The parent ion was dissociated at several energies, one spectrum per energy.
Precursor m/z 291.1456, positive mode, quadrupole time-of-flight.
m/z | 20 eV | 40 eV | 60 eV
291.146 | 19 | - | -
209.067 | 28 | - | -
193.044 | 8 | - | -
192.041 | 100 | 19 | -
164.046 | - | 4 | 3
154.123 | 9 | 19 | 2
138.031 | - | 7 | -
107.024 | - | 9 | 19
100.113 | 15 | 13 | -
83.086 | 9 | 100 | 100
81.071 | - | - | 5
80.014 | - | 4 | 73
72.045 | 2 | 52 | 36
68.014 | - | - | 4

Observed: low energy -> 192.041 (C8H6N3O3+) base peak; high energy -> 83.086 (C6H11+) base peak.
1. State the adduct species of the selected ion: [M+H]+
2. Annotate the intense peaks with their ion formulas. 209.067 C8H9N4O3+, 192.041 C8H6N3O3+, 154.123 C9H16NO+, 107.024 C5H3N2O+, 100.113 C6H14N+, 83.086 C6H11+, 72.045 C3H6NO+
3. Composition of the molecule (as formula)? C14H18N4O3
4. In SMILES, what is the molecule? N#Cc1cn(CCC(=O)NC2CCCCC2)c(=O)[nH]c1=O
